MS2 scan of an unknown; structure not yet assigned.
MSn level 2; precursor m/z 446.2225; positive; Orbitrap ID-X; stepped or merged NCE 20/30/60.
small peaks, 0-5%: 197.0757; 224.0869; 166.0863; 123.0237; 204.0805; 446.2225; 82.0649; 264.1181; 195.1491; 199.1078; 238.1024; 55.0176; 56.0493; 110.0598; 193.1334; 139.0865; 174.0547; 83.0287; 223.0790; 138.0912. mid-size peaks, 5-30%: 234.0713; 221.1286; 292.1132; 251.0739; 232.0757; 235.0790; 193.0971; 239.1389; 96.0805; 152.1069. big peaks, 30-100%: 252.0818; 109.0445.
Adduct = [M+H]+
Formula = C27H28FN3O2
Smiles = O=C(c1cc2ccccc2n1Cc1ccccc1F)N1CCC2C(CCC(=O)N2C2CC2)C1
